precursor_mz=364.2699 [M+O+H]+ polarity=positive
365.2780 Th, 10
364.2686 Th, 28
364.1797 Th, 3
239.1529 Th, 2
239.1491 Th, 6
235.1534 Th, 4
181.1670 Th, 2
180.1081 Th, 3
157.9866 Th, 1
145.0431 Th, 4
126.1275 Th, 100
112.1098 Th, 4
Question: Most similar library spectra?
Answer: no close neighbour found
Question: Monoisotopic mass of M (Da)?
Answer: 347.2685
Question: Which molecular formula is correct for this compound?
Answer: C19H33N5O
Question: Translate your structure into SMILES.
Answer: CCOc1ccnc(N2CCCN(CCN3CCC(C)CC3)CC2)n1
Question: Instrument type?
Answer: Bruker timsTOF Pro 2
Question: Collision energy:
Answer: 20 eV
Question: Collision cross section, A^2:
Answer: 195.1
